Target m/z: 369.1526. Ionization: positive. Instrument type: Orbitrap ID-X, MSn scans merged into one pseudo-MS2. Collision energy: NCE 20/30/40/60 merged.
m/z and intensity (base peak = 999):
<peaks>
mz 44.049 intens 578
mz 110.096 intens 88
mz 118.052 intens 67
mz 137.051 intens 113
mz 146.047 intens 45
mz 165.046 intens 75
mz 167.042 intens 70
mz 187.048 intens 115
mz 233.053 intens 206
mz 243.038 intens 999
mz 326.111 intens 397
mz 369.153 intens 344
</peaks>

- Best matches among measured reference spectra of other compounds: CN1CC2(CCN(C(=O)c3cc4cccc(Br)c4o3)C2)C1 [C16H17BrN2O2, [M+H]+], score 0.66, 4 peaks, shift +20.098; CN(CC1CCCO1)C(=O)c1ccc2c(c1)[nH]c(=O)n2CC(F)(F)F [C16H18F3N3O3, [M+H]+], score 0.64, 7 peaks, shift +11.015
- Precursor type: [M+H]+
- What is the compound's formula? C17H19F3N4O2
- double_bond_equivalents: 9
- Canonical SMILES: c1cc2c(cc1C(=O)NCC1=CCN(C)CC1)[nH]c(=O)n2CC(F)(F)F
